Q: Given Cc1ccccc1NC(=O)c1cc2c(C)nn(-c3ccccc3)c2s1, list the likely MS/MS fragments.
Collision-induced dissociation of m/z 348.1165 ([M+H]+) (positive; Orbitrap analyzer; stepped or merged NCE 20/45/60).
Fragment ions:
mz_values = [91.0540, 106.0649, 110.0057, 128.0492, 134.0599, 169.0758, 172.0213, 181.0759, 182.0837, 186.0370, 199.0323, 200.0401, 213.0480, 215.0638, 241.0429, 348.1163]
intensity_values = [4, 3, 3, 49, 3, 6, 13, 3, 10, 3, 4, 5, 15, 10, 100, 97]
